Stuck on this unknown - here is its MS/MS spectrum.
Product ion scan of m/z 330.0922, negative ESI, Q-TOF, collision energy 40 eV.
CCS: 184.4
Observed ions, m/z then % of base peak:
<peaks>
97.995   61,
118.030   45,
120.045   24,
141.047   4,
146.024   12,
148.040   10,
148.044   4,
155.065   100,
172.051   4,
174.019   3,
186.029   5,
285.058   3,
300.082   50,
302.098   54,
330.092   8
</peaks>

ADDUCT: [M-H]-
PRECURSOR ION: C16H16N3O3S-
FRAGMENTS: 302.098 C15H16N3O2S-, 155.065 C7H11N2S-, 97.995 C3H2N2S-
FORMULA: C16H17N3O3S
GROUPS: amide, lactam, benzene ring, thiazole
SMILES: CC(C)(C)c1csc(NC(=O)c2cccc3c2OCC(=O)N3)n1
